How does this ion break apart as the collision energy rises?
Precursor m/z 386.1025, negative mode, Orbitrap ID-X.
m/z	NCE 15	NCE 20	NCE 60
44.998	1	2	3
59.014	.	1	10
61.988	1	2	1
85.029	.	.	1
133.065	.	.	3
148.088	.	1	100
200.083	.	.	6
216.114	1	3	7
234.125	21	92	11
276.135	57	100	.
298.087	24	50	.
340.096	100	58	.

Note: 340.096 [C14H18N3O5S-] is the top peak at low CE, replaced by 148.088 [C8H10N3-] once the energy is high.
Fragmented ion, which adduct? [M+HCOO]-. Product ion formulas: 340.096 C14H18N3O5S-, 298.087 C12H16N3O4S-, 276.135 C14H18N3O3-, 234.125 C12H16N3O2-, 148.088 C8H10N3-, 59.014 C2H3O2-. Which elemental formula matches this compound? C14H19N3O5S. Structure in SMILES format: CC(=O)OC(C)(C)C(=O)Nc1ccc2c(c1)N(C)S(=O)(=O)N2C.
